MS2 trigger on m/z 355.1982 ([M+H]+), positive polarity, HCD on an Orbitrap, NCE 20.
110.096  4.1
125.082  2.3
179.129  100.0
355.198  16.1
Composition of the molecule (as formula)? C17H22N8O. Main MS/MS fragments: 179.129 C9H15N4+; 110.096 C7H12N+. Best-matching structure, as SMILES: c1cnn(CCN2CCC(Oc3ncc(-c4cnn(C)c4)cn3)CC2)n1.
